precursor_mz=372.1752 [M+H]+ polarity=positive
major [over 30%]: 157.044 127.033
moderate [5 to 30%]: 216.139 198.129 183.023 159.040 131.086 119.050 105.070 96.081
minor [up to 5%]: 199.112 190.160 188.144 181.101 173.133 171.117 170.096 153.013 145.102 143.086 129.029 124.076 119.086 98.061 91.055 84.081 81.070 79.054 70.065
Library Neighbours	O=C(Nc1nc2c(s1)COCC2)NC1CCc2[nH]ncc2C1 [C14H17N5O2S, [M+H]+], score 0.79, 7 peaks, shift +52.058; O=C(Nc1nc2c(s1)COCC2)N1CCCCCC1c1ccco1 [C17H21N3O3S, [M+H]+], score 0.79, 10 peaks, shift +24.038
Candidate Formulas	C20H25N3O2S (+3.2 ppm), C15H23F2N7S (-6.6 ppm), C13H28ClFN5O2P (+7.0 ppm), C11H24F2N7O3P (+8.9 ppm); 69 CHNOPSFCl formulas within 10 ppm
Formula	C20H25N3O2S
Fragments	157.044 C6H9N2OS+, 127.033 C5H7N2S+, 105.070 C8H9+
Smiles	Cc1cccc(C2CCCCCN2C(=O)Nc2nc3c(s2)COCC3)c1
Instrument	Bruker timsTOF Pro 2
Collision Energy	40 eV
Ccs	192.4
